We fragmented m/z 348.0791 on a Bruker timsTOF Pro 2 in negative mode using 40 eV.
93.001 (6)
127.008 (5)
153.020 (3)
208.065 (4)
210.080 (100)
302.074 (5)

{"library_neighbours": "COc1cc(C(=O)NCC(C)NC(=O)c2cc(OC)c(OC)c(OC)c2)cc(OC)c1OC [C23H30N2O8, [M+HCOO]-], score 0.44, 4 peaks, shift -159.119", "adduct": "[M+HCOO]-", "formula": "C12H18ClN3O2S", "neutral_losses": "CH2O2 (formic acid from the adduct) to 302.074", "groups": "sulfonamide, pyridine, piperidine, aryl chloride", "smiles": "CCS(=O)(=O)N1CCC(Nc2ccc(Cl)cn2)CC1"}
